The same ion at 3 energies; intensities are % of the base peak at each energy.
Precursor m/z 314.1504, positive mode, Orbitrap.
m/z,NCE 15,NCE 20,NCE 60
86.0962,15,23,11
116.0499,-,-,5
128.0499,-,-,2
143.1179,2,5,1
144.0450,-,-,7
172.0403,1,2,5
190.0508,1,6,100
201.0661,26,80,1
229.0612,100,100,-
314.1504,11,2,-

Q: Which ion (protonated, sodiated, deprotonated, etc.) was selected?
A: [M+H]+
Q: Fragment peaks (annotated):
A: 229.0612 C12H9N2O3+, 201.0661 C11H9N2O2+, 86.0962 C5H12N+
Q: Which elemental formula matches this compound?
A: C17H19N3O3
Q: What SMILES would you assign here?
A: C(NC(=O)c1c[nH]c2ccccc2c1=O)C(=O)N1CCC(C)C1
Q: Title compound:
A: 4-hydroxy-N-[2-(3-methylpyrrolidin-1-yl)-2-oxoethyl]quinoline-3-carboxamide
